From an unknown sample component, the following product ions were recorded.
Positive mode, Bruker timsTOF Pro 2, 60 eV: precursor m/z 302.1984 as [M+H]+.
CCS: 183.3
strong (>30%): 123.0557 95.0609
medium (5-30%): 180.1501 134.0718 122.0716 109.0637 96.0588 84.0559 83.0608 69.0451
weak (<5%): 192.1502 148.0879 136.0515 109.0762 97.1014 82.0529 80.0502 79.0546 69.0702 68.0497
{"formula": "C16H23N5O", "smiles": "Cc1nccn1CC(=O)Nc1cc(C2CCCCCC2)[nH]n1", "name": "N-(5-cycloheptyl-1H-pyrazol-3-yl)-2-(2-methyl-1H-imidazol-1-yl)acetamide"}
